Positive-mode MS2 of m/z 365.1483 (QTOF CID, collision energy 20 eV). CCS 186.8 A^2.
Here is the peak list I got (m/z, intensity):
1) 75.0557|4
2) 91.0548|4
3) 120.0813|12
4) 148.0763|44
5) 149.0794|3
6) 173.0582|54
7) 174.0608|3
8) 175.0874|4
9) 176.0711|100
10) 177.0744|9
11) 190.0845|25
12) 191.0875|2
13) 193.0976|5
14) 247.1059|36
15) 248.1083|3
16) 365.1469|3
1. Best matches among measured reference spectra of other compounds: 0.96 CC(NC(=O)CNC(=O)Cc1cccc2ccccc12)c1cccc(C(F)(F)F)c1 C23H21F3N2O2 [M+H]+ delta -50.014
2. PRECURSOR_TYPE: [M+H]+
3. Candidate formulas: C19H19F3N2O2 (+3.2 ppm), C17H27F2O2PS (-7.5 ppm), C24H19F3 (-7.9 ppm); 98 CHNOPSFCl formulas within 10 ppm
4. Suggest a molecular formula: C19H19F3N2O2
5. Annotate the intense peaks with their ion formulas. 247.1059 C11H14F3N2O+, 190.0845 C9H11F3N+, 176.0711 C10H10NO2+, 173.0582 C9H8F3+, 120.0813 C8H10N+
6. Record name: 2-(2-phenylacetamido)-N-{1-[3-(trifluoromethyl)phenyl]ethyl}acetamide
7. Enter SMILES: CC(NC(=O)CNC(=O)Cc1ccccc1)c1cccc(C(F)(F)F)c1
